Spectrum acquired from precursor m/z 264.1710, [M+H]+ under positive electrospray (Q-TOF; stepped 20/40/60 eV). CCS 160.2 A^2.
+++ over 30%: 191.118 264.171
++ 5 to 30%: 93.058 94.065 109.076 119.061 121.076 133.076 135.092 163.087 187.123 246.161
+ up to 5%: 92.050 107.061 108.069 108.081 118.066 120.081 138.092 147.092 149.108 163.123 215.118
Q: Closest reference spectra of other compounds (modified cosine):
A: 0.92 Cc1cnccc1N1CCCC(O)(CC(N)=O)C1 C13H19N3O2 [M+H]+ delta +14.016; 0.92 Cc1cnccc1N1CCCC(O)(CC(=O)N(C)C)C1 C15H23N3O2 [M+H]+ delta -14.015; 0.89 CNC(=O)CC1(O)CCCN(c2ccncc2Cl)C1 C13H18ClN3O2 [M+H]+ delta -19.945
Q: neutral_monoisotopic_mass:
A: 263.1634
Q: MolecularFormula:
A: C14H21N3O2
Q: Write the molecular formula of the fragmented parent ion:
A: C14H22N3O2+
Q: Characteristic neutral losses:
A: H2O (water) to 246.161
Q: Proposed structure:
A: CNC(=O)CC1(O)CCCN(c2ccncc2C)C1
